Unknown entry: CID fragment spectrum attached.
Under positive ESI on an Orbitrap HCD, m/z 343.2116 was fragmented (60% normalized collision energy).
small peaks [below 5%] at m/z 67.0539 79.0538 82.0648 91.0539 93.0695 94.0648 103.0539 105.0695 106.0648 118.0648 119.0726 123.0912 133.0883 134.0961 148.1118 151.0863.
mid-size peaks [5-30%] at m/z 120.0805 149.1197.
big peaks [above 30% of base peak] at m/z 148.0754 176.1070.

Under [M+H]+, neutral M equals 343.2116 - 1.0073 = 342.2043 Da.
Within 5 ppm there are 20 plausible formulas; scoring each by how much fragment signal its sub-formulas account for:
C12H23FN10O +0.8 ppm, 100%
C14H27ClN8 -1.2 ppm, 58%
C19H26N4O2 -3.7 ppm, 100%
C10H28FN8O2P -4.0 ppm, 45%
C11H28ClFN8O -4.5 ppm, 44%
Result: C19H26N4O2 (-3.7 ppm, RDBE 9). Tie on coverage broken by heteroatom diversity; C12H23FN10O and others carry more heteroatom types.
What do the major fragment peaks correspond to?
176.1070 C11H14NO+, loss of C8H13N3O
149.1197 C10H15N+, loss of C9H12N3O2
148.1118 C10H14N+, loss of C9H13N3O2
148.0754 C9H10NO+, loss of C10H17N3O
133.0883 C9H11N+, loss of C10H16N3O2
120.0805 C8H10N+, loss of C11H17N3O2
Record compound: 3-{1-[4-(DIETHYLAMINO)BENZOYL]PIPERIDIN-4-YL}-1,2-OXAZOL-5-AMINE [C19H26N4O2] CCN(CC)c1ccc(C(=O)N2CCC(c3cc(N)on3)CC2)cc1
